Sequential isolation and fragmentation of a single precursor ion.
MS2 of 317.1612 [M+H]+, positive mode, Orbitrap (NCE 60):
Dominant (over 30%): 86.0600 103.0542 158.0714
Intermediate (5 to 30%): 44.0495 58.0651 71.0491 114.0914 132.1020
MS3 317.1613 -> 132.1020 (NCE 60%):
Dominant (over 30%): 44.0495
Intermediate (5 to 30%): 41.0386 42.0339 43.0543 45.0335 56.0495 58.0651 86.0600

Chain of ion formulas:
C16H21N4O3+ -(C10H7N3O)-> C6H14NO2+
What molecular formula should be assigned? C16H20N4O3. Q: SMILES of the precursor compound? c1ccc(-n2ncc(CC(=O)N3CCOCC3CCO)n2)cc1.
